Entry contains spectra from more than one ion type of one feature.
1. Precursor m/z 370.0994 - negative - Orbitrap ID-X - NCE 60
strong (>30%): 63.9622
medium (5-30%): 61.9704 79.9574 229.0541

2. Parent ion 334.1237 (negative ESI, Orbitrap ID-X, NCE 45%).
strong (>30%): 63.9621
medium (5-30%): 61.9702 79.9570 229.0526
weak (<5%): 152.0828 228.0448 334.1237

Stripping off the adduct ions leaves 335.1300 from 370.0994 as [M+Cl]-, 335.1310 from 334.1237 as [M-H]-.
Formula: C16H21N3O3S
Fragments: from the [M+Cl]- precursor, 79.9574 O3S-; 63.9622 O2S-; 61.9704 NOS-
Smiles: Cc1cccc(CS(=O)(=O)Nc2cnn(C3CCOCC3)c2)c1
